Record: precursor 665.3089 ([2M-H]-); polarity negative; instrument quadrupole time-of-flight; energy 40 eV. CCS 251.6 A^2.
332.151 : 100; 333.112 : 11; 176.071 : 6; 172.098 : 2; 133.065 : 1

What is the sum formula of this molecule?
C18H23NO5
What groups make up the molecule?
carboxylic acid; amide; benzene ring
Predicted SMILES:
O=C(NCC(C(=O)O)C1CCOCC1)C1COc2ccccc2C1
